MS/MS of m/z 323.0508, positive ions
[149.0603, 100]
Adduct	[M+H]+
Candidate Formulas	C16H15ClO3S (+1.5 ppm), C14H11FN2O4S (+3.6 ppm), C10H13F2N4O2PS (-9.2 ppm); 102 CHNOPSFCl formulas within 10 ppm
Formula	C16H15ClO3S
Smiles	O=S(Cc1ccccc1Cl)Cc1cccc2c1OCCO2
Instrument	Bruker timsTOF Pro 2
Collision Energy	20 eV
Ccs	241.1
